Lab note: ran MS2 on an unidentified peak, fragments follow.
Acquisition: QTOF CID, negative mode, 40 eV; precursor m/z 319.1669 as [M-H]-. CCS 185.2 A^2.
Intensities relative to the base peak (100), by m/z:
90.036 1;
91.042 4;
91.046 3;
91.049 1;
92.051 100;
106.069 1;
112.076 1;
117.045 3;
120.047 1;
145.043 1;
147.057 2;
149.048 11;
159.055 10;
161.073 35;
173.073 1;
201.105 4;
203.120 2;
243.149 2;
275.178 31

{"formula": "C17H24N2O4", "rdbe": "7", "smiles": "CCCC1(COC)CCCN1C(=O)c1cc(C(=O)O)cnc1C"}
